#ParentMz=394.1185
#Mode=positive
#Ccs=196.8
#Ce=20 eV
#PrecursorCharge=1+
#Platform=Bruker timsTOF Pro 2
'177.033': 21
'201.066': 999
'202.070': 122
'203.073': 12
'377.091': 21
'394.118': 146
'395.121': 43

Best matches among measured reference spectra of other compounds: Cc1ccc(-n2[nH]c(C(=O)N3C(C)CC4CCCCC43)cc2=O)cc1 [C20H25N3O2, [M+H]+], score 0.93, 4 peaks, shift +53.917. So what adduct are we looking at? [M+H]+. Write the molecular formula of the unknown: C19H15F4N3O2. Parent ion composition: C19H16F4N3O2+. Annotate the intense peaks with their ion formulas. 201.066 C11H9N2O2+. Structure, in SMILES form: n1(-c2ccc(C)cc2)[nH]c(C(=O)NC(c2ccc(F)cc2)C(F)(F)F)cc1=O.
